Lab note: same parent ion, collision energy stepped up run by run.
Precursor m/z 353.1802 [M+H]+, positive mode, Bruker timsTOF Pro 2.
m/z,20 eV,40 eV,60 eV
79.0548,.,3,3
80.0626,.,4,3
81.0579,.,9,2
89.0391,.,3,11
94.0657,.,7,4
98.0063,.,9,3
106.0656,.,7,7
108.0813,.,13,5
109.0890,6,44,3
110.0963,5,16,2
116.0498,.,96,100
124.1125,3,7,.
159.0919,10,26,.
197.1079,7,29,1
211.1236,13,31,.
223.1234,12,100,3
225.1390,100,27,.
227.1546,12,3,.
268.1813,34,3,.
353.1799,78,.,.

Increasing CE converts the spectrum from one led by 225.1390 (C15H17N2+) to one led by 116.0498 (C8H6N+).
Main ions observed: 268.1813 C17H22N3+; 227.1546 C15H19N2+; 225.1390 C15H17N2+; 223.1234 C15H15N2+; 211.1236 C14H15N2+; 197.1079 C13H13N2+; 159.0919 C10H11N2+; 116.0498 C8H6N+
Predicted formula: C20H24N4S
What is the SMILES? CN(Cc1nccs1)C1CC12CCN(Cc1cccc(C#N)c1)CC2
